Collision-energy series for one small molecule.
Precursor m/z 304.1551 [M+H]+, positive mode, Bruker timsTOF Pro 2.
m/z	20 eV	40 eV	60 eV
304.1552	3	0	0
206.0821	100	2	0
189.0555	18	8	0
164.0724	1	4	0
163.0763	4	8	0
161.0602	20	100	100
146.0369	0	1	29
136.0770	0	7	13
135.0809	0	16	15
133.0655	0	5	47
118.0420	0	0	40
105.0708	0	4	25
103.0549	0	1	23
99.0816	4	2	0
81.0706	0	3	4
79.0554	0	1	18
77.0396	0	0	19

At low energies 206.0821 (C11H12NO3+) dominates the spectrum; 161.0602 (C10H9O2+) does so at high energies.
formula: C17H21NO4
smiles: COc1ccc2c(CC(=O)NC3(C)CCOCC3)coc2c1
name: 2-(6-methoxy-1-benzofuran-3-yl)-N-(4-methyloxan-4-yl)acetamide
